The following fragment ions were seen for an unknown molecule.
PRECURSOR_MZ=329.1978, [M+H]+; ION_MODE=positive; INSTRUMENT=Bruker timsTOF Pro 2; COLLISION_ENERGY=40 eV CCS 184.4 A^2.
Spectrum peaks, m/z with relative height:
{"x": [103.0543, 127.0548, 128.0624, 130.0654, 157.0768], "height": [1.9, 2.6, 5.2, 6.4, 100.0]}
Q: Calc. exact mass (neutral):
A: 328.1899
Q: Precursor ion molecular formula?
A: C18H25N4O2+
Q: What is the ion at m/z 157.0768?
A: C10H9N2+
Q: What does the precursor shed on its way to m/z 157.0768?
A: C8H16N2O2
Q: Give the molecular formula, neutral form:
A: C18H24N4O2
Q: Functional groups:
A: amide, methoxy, tertiary amine, benzene ring, piperidine, pyrazole
Q: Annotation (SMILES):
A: COCC(=O)NC1CCN(Cc2ccc(-n3cccn3)cc2)CC1
Q: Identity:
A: 2-methoxy-N-(1-{[4-(1H-pyrazol-1-yl)phenyl]methyl}piperidin-4-yl)acetamide
